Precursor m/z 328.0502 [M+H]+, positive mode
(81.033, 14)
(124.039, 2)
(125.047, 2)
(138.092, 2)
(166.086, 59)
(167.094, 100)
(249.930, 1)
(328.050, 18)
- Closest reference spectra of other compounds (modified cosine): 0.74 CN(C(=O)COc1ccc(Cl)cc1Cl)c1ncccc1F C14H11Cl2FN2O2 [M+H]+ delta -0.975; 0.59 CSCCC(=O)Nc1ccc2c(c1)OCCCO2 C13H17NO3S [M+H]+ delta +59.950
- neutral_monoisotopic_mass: 327.0429
- Formula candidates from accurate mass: C15H15Cl2NO3 (+0.1 ppm), C8H16F3NO5S2 (+2.2 ppm), C19H6FN3O2 (-4.5 ppm); 44 CHNOPSFCl formulas within 5 ppm
- Suggest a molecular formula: C15H15Cl2NO3
- Give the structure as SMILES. CC(C)NC(=O)c1ccc(COc2cc(Cl)ccc2Cl)o1
- MS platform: Orbitrap ID-X
- Collision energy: NCE 20%
